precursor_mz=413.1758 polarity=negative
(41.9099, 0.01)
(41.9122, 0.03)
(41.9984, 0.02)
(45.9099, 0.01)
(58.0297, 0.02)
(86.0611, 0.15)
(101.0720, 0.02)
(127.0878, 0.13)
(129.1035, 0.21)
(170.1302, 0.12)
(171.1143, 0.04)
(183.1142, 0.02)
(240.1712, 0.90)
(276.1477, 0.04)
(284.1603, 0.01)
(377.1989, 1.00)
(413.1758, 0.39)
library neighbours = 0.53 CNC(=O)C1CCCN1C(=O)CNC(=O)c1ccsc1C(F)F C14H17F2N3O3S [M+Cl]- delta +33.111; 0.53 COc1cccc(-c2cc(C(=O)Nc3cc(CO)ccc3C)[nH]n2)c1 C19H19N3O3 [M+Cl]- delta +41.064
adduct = [M+Cl]-
neutral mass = 378.2067
formula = C19H27FN4O3
fragments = 377.1989 C19H26FN4O3-; 240.1712 C12H22N3O2-; 171.1143 C8H15N2O2-; 170.1302 C8H16N3O-; 129.1035 C6H13N2O-; 127.0878 C6H11N2O-; 86.0611 C4H8NO-
neutral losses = ClH (hydrogen chloride) to 377.1989
smiles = CC(C)C(=O)NCCNC(=O)C1CCCN(C(=O)Nc2ccccc2F)C1
instrument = Orbitrap ID-X
collision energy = NCE 15/20/60 merged
